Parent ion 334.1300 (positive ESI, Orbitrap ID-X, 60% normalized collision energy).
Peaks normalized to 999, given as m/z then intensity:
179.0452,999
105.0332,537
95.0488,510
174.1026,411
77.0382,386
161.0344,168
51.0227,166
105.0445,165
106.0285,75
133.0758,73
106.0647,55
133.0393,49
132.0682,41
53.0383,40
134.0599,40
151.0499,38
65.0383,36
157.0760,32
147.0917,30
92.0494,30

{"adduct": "[M+H]+", "formula": "C18H15N5O2", "groups": "amide, benzene ring, furan, pyrazole", "smiles": "c1cocc1-c1cc(C(=O)Nc2cccc(-n3ccc(C)n3)c2)[nH]n1"}
